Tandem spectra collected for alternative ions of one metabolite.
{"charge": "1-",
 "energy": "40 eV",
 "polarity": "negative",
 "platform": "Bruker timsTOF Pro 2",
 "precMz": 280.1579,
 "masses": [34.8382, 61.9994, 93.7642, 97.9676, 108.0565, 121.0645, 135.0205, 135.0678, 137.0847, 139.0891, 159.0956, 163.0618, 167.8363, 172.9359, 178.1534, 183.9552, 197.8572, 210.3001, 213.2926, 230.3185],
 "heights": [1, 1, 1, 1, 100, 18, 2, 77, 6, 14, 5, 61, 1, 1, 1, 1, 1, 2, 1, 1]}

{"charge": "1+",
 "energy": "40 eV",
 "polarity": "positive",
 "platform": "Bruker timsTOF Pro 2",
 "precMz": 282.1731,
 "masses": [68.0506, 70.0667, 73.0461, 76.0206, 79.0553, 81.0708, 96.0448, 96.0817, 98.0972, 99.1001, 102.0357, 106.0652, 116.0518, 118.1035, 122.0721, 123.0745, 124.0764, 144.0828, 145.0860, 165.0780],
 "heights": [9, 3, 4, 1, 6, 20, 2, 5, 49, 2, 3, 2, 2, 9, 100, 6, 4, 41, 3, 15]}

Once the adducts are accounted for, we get 281.1652 from 280.1579 as [M-H]-; 281.1658 from 282.1731 as [M+H]+.
1. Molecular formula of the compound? C13H20FN5O
2. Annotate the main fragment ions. from the [M-H]- precursor, 163.0618 C7H7N4O-, 159.0956 C7H12FN2O-, 139.0891 C7H11N2O-, 135.0678 C6H7N4-, 108.0565 C5H6N3-
3. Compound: N-[(3-cyclopropyl-1H-1,2,4-triazol-5-yl)methyl]-3-fluoro-3-methylpiperidine-1-carboxamide
4. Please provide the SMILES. CC1(F)CCCN(C(=O)NCc2nc(C3CC3)n[nH]2)C1
